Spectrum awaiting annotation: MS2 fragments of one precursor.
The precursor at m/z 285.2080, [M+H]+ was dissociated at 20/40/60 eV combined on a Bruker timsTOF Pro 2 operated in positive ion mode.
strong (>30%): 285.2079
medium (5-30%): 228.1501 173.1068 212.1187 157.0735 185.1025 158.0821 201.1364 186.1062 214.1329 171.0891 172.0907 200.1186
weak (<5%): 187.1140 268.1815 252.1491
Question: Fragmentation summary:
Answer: 228.1501 C14H18N3+; 214.1329 C13H16N3+; 212.1187 C13H14N3+; 200.1186 C12H14N3+; 173.1068 C11H13N2+
Question: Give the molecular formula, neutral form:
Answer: C17H24N4
Question: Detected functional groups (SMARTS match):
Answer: secondary amine, aniline nitrogen, benzene ring, piperazine, pyrimidine
Question: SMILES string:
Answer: CC1CN(c2ncnc3ccc(C(C)C)cc23)CC(C)N1
